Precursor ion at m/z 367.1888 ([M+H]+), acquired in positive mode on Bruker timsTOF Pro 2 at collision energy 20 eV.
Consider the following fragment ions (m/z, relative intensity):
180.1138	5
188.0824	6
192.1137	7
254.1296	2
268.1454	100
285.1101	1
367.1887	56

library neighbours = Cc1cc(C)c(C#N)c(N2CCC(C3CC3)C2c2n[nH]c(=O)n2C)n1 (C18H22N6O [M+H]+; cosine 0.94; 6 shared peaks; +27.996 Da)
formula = C19H22N6O2
smiles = Cn1c(C2C(C3CC3)CCN2c2nc3c(cc2C#N)CCOC3)n[nH]c1=O
